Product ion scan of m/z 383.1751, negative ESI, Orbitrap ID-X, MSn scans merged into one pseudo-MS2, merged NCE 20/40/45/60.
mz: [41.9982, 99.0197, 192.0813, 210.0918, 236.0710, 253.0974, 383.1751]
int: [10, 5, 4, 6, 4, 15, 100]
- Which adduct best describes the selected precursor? [M-H]-
- Candidate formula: C25H24N2O2
- Formula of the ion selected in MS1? C25H23N2O2-
- Candidate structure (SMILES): O=C(CNC(=O)c1ccc(-c2ccccc2)cc1)NC1CCCc2ccccc21
